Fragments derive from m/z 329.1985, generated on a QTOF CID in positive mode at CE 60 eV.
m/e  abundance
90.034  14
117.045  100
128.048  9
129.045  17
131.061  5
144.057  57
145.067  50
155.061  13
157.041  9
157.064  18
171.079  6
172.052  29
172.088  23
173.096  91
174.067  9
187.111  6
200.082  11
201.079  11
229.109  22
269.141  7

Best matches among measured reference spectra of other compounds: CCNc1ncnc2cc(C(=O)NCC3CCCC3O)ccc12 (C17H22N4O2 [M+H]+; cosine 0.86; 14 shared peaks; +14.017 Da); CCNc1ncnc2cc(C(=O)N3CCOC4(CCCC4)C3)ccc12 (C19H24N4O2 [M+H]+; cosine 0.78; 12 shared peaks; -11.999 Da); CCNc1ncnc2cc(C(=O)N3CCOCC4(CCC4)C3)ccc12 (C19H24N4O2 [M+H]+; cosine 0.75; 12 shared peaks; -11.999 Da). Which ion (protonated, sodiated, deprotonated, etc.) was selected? [M+H]+. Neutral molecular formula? C18H24N4O2. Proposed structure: CCNc1ncnc2cc(C(=O)N3CCC(COCC)C3)ccc12.
